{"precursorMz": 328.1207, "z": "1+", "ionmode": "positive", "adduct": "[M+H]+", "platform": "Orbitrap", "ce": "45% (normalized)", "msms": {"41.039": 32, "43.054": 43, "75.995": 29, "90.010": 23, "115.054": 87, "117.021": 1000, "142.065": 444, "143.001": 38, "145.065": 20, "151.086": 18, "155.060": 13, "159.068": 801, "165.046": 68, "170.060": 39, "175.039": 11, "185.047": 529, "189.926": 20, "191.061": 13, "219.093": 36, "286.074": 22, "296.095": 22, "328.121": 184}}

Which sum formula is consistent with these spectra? C18H18ClN3O. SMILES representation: CCCc1nn(C)c(C(=O)Nc2ccc3ccccc3c2)c1Cl.
